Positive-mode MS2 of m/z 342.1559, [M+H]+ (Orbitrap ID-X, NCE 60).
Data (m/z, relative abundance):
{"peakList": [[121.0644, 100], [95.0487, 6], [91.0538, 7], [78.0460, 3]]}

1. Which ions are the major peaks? 121.0644 C8H9O+, 95.0487 C6H7O+, 91.0538 C7H7+
2. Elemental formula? C17H19N5O3
3. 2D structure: COc1ccc(Cn2nnc(C(=O)NCc3cc(C)on3)c2C)cc1
